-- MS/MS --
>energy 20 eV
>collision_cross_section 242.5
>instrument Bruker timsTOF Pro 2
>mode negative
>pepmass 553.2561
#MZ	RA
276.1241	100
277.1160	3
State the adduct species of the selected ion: [2M-H]-
Neutral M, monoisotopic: 277.1314
What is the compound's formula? C15H19NO4
What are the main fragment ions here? 276.1241 C15H18NO4-
What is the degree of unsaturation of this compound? 7
